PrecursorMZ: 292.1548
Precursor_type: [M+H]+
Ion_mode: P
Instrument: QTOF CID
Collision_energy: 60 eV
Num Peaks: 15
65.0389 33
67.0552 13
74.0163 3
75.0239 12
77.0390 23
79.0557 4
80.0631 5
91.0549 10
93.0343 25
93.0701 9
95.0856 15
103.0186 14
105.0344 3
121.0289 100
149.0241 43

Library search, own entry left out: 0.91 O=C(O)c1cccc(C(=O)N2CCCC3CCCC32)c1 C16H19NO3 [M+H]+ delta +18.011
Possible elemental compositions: C16H21NO4 (+1.6 ppm), C13H22FNO5 (-2.3 ppm), C17H17N5 (-3.0 ppm), C14H18FN5O (-6.9 ppm); 18 CHNOPSFCl formulas within 10 ppm
What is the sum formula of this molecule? C16H21NO4
Proposed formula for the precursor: C16H22NO4+
Which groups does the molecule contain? carboxylic acid; amide; methoxy; benzene ring
Annotated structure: COC1C(C)C(NC(=O)c2cccc(C(=O)O)c2)C1(C)C
